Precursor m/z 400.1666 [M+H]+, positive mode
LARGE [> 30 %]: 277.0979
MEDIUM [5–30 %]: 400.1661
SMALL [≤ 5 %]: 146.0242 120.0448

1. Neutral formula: C24H21N3O3
2. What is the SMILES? COc1ccccc1NC(=O)c1ccc(NC(=O)Cc2c[nH]c3ccccc23)cc1
3. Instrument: Bruker timsTOF Pro 2
4. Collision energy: 20 eV
5. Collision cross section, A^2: 207.5
